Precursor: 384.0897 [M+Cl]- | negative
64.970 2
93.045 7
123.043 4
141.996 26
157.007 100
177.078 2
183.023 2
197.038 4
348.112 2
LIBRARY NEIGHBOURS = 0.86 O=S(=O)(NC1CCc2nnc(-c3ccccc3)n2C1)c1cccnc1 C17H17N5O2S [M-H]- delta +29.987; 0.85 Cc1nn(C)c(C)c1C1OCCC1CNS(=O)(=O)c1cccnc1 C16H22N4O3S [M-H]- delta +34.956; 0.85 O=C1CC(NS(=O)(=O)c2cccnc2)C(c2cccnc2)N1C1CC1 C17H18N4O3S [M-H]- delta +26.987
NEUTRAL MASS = 349.1209
FORMULA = C15H19N5O3S
GROUPS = sulfonamide; pyridine; pyrrolidine
NAME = N-[1-(3-ETHOXYPYRAZIN-2-YL)PYRROLIDIN-3-YL]PYRIDINE-3-SULFONAMIDE
SMILES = CCOc1nccnc1N1CCC(NS(=O)(=O)c2cccnc2)C1
INSTRUMENT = Orbitrap ID-X
COLLISION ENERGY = NCE 60%
